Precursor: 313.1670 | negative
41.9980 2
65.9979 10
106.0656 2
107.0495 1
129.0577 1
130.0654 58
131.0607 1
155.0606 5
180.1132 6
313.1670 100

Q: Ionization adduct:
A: [M-H]-
Q: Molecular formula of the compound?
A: C17H22N4O2
Q: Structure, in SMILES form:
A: CCN1CCN(c2cc(=O)n(-c3cccc(C)c3)c(=O)[nH]2)CC1
Q: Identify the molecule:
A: 6-(4-ethylpiperazin-1-yl)-3-(3-methylphenyl)-1,2,3,4-tetrahydropyrimidine-2,4-dione
Q: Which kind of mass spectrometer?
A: Orbitrap ID-X
Q: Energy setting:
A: merged NCE 20/60
